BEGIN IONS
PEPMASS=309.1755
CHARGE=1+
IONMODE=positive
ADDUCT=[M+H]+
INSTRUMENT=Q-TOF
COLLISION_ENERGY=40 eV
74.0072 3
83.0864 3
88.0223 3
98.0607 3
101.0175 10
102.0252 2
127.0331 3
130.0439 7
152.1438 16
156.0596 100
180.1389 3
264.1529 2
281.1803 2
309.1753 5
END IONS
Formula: C15H24N4OS
Smiles: CCc1nsc(N2CCNC(=O)C2CC2CCCCC2)n1
